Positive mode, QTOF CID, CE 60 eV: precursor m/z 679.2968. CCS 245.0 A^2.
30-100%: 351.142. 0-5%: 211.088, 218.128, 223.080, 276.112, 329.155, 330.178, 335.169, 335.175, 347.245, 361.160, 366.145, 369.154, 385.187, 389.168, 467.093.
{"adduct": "[2M+Na]+", "formula": "C17H20N4O3", "rdbe": "10", "smiles": "COc1ccccc1N1CCC(NC(=O)c2c(C)cnn2C)C1=O", "name": "N-[1-(2-methoxyphenyl)-2-oxopyrrolidin-3-yl]-1,4-dimethyl-1H-pyrazole-5-carboxamide"}
